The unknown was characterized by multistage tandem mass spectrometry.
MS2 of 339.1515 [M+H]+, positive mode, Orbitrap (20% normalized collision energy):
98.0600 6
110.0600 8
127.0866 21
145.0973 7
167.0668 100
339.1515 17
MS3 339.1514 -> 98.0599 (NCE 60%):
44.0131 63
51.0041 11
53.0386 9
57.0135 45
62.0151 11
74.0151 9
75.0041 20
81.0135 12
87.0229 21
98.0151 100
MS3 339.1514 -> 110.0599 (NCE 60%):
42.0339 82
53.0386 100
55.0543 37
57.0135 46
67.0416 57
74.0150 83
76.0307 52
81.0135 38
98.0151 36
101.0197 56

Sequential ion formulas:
C17H21F2N2O3+ -(C12H13F2NO2)-> C5H8NO+
C17H21F2N2O3+ -(C11H13F2NO2)-> C6H8NO+
Write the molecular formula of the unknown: C17H20F2N2O3
Can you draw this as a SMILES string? NC(=O)C1(O)CCN(C(=O)C2(c3ccc(F)cc3F)CCC2)CC1
